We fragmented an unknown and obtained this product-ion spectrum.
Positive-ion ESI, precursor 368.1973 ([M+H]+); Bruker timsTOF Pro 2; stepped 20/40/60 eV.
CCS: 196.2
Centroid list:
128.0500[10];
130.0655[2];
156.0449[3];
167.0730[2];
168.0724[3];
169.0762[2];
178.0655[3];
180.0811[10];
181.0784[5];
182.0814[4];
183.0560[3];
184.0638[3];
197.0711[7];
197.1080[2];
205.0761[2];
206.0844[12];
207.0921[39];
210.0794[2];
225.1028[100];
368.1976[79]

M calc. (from [M+H]+): 368.1973 - 1.0073 = 367.1900 Da
For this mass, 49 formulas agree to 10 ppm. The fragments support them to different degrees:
C21H25N3O3 +1.2 ppm, 91%
C13H29N5O5S +3.0 ppm, 83%
C12H30N7O2PS -5.2 ppm, 80%
The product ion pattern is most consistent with C21H25N3O3 (mass error +1.2 ppm, RDBE 11).
Proposed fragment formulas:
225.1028 C14H13N2O+, loss of C7H13NO2
207.0921 C14H11N2+, loss of C7H15NO3
206.0844 C14H10N2+, loss of C7H16NO3
197.0711 C12H9N2O+, loss of C9H17NO2
183.0560 C11H7N2O+, loss of C10H19NO2
181.0784 C12H9N2+, loss of C9H17NO3
180.0811 C13H10N+, loss of C8H16N2O3
128.0500 C9H6N+, loss of C12H20N2O3
Here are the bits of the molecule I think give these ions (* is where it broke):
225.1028 *C(=O)c1cc2ccccc2nc1N1CCCC1
128.0500 *c1cc2ccccc2nc1*
This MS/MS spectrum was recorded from O=C(NC1CCC(C(=O)O)CC1)c1cc2ccccc2nc1N1CCCC1, which has the formula C21H25N3O3.
